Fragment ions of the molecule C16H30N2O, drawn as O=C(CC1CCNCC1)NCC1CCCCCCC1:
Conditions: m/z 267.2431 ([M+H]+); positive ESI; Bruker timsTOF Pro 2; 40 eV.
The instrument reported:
69.0701 5 C5H9+
80.0499 3 C5H6N+
82.0655 100 C5H8N+
83.0496 16 C5H7O+
83.0859 5 C6H11+
98.0965 2 C6H12N+
126.0919 67 C7H12NO+
142.1599 3 C9H20N+
250.2168 7 C16H28NO+
Ion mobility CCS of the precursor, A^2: 175.5
